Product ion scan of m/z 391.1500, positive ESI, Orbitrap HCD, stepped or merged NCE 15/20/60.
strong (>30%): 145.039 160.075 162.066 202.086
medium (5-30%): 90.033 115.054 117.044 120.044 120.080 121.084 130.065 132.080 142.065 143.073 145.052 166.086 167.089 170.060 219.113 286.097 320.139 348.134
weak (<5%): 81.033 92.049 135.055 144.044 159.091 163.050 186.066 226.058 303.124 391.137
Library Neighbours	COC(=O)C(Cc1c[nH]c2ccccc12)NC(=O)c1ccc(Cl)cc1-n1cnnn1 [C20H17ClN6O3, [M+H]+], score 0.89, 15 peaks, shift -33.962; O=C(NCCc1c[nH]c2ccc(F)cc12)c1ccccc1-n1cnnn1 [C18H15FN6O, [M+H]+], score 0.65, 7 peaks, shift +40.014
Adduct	[M+H]+
Formula	C20H18N6O3
Fragments	202.086 C12H12NO2+, 166.086 C9H12NO2+, 160.075 C10H10NO+, 130.065 C9H8N+, 90.033 C6H4N+
Class	Benzenoids > Benzene and substituted derivatives
Smiles	COC(=O)C(Cc1c[nH]c2ccccc12)NC(=O)c1ccccc1-n1cnnn1
